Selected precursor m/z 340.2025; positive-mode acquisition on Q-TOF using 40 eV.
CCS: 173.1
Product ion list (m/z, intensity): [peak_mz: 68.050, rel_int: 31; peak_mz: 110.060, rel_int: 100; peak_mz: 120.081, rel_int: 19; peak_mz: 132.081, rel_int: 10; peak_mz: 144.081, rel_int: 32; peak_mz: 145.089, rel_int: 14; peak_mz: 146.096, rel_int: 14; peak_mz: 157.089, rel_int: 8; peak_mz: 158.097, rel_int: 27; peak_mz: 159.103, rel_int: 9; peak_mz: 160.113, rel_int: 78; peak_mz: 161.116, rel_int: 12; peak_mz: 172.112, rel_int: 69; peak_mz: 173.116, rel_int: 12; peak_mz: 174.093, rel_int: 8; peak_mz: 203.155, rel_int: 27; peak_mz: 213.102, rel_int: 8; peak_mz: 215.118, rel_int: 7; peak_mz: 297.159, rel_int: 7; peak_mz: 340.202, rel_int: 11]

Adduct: [M+H]+
Formula: C20H25N3O2
Fragments: 172.112 C12H14N+; 160.113 C11H14N+; 110.060 C6H8NO+
Smiles: Cc1ccc2c(c1)C1CN(C)CCC1N2C(=O)Cc1c(C)noc1C
